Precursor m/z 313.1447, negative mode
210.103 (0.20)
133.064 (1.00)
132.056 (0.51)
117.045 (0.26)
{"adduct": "[M-H]-", "formula": "C20H18N4", "smiles": "Cc1cc(C)n2c(Nc3ccccc3)c(-c3ccccc3)nc2n1", "name": "5,7-dimethyl-N,2-diphenylimidazo[1,2-a]pyrimidin-3-amine", "instrument": "Orbitrap ID-X", "collision_energy": "60% (normalized)"}
